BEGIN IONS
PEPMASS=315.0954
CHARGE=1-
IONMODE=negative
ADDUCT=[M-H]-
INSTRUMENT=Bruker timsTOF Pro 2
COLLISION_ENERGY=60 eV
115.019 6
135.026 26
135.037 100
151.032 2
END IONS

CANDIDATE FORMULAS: C17H14F2N2O2 (+1.1 ppm), C10H14F2N8S (-1.1 ppm), C10H11F3N8O (+6.0 ppm), C12H17FN4O3S (+6.8 ppm); 60 CHNOPSFCl formulas within 10 ppm
FORMULA: C17H14F2N2O2
FRAGMENTS: 135.037 C7H4FN2-; 135.026 C8H4FO-; 115.019 C8H3O-
GROUPS: amide; lactam; benzene ring; aryl fluoride
NAME: 8-fluoro-5-[2-(3-fluorophenyl)acetyl]-2,3,4,5-tetrahydro-1H-1,5-benzodiazepin-2-one
SMILES: N1C(=O)CCN(C(=O)Cc2cccc(F)c2)c2ccc(F)cc21
